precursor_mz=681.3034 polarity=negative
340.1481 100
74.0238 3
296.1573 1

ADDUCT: [2M-H]-
NEUTRAL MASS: 341.1551
FORMULA: C16H21F2N3O3
DIAGNOSTIC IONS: 74.0238 = glycinate
GROUPS: carboxylic acid; amide; tertiary amine; benzene ring; piperazine; aryl fluoride
SMILES: CC(c1ccc(F)cc1F)N1CCN(CC(=O)NCC(=O)O)CC1
NAME: 2-(2-{4-[1-(2,4-difluorophenyl)ethyl]piperazin-1-yl}acetamido)acetic acid
INSTRUMENT: Bruker timsTOF Pro 2
COLLISION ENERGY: stepped 20/40/60 eV
CCS: 245.2
